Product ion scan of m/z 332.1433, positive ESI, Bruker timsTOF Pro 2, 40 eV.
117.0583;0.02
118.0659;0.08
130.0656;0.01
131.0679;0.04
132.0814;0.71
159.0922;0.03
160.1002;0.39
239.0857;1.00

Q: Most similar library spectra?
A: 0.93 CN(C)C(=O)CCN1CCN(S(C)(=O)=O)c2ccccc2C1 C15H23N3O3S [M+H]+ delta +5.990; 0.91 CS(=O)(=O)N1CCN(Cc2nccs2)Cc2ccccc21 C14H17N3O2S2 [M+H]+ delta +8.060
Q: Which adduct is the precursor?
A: [M+H]+
Q: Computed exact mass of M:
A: 331.1354
Q: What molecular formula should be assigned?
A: C17H21N3O2S
Q: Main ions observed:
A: 239.0857 C11H15N2O2S+, 160.1002 C10H12N2+, 132.0814 C9H10N+
Q: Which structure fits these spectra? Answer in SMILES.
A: CS(=O)(=O)N1CCN(CCc2ccccn2)Cc2ccccc21
